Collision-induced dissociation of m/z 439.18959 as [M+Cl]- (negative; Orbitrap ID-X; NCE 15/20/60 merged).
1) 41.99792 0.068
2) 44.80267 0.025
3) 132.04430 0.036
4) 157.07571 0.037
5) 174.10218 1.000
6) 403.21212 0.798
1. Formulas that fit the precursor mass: C24H28N4O2 (-2.6 ppm), C15H35F2N4O2PS (+3.8 ppm), C24H33FO2S (+4.1 ppm), C11H27F3N10O3 (-4.4 ppm); 42 CHNOPSFCl formulas within 5 ppm
2. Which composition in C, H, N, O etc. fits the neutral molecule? C24H28N4O2
3. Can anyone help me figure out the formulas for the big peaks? 403.21212 C24H27N4O2-; 174.10218 C10H12N3-; 157.07571 C10H9N2-; 41.99792 CNO-
4. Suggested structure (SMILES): CC(C)CC(C(=O)NCCCc1nc2ccccc2[nH]1)N1Cc2ccccc2C1=O
